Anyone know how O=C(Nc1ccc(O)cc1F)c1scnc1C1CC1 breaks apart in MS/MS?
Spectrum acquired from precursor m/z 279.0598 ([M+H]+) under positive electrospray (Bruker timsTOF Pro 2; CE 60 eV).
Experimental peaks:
68.980 4
80.050 18
97.011 100
98.040 7 C5H5FN+
99.014 3 C4H5NS+
110.006 2 C5H4NS+
124.022 17 C6H6NS+
126.036 4 C6H5FNO+
127.043 2 C6H6FNO+
138.001 8 C6H4NOS+
Collision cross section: 166.0
